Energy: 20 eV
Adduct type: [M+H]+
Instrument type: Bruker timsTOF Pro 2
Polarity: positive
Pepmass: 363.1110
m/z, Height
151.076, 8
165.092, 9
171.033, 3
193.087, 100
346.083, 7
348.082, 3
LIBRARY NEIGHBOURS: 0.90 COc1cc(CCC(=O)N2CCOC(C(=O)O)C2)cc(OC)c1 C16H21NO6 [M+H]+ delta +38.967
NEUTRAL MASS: 362.1033
FORMULA: C18H19ClN2O4
FRAGMENTS: 346.083 C18H17ClNO4+, 193.087 C11H13O3+, 165.092 C10H13O2+, 151.076 C9H11O2+
GROUPS: amide, methoxy, benzene ring, aryl chloride
SMILES: COc1cc(CCC(=O)Nc2ccc(Cl)c(C(N)=O)c2)cc(OC)c1
